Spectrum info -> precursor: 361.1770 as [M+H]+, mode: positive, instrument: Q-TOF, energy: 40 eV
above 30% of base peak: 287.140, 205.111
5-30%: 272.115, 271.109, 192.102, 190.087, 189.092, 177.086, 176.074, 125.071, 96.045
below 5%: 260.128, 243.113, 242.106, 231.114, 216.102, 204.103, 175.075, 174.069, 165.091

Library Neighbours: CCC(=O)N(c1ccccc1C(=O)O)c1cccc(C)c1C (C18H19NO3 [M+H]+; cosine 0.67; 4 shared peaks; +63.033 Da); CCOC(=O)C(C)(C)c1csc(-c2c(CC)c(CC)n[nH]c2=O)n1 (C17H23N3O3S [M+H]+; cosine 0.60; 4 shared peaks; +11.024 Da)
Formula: C19H24N2O5
Fragments: 287.140 C16H19N2O3+; 272.115 C15H16N2O3+; 271.109 C15H15N2O3+; 205.111 C12H15NO2+; 192.102 C11H14NO2+; 190.087 C11H12NO2+; 189.092 C12H13O2+; 96.045 C5H6NO+
Groups: ester, methoxy, tertiary amine, benzene ring
Smiles: C1(CC(=O)OC)c2cc(OC)c(OC)cc2CCN1Cc1cc(C)on1
